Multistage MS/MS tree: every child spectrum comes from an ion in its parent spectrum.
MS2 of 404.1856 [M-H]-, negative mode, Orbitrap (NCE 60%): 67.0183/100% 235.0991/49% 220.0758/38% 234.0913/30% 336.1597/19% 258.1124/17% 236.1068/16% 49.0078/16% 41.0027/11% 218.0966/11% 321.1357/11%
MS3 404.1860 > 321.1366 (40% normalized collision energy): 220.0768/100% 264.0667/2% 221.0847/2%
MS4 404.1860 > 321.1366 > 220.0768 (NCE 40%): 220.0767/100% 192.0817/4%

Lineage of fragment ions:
C25H26NO4- -(C5H7O)-> C20H19NO3- -(C5H9O2)-> C15H10NO-
1. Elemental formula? C25H27NO4
2. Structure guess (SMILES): CCCCOC(=O)C1=C(C)NC2=C(C(=O)CC(c3ccccc3)C2)C1c1ccco1
